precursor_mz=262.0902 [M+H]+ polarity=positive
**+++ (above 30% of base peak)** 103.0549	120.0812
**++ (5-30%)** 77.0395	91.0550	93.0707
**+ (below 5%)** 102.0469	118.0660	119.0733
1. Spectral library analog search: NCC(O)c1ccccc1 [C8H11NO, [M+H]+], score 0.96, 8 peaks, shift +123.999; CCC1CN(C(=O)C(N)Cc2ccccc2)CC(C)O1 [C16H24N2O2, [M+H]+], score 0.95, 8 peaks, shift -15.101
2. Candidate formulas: C14H15NO2S (+2.2 ppm), C9H15F4NOS (+7.2 ppm), C10H15NO7 (-7.4 ppm); 20 CHNOPSFCl formulas within 10 ppm
3. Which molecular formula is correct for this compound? C14H15NO2S
4. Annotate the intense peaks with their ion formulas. 120.0812 C8H10N+, 103.0549 C8H7+, 93.0707 C7H9+, 91.0550 C7H7+, 77.0395 C6H5+
5. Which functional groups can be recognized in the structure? sulfone; primary amine; benzene ring
6. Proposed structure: NCC(c1ccccc1)S(=O)(=O)c1ccccc1
7. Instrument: Bruker timsTOF Pro 2
8. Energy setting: 40 eV
9. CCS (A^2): 160.8
